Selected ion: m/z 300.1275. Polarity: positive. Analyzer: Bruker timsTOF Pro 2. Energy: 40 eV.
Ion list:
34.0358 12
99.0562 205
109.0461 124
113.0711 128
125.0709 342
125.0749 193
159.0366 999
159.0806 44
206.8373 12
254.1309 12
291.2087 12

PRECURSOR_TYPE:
[M+H]+
Uncharged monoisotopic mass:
299.1194
Formula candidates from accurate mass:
C12H15F2N5O2 (+2.8 ppm), C15H14FN5O (+6.6 ppm), C14H22ClN3S (-6.9 ppm); 27 CHNOPSFCl formulas within 10 ppm
Formula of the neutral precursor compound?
C12H15F2N5O2
Fragmentation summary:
159.0366 C6H5F2N2O+, 125.0709 C6H9N2O+, 113.0711 C5H9N2O+, 99.0562 C4H7N2O+
Does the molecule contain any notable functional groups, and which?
amide, urea, pyrazole
Any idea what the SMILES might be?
C(=O)(c1cc(C)n(C(F)F)n1)N1CC(N2CCNC2=O)C1
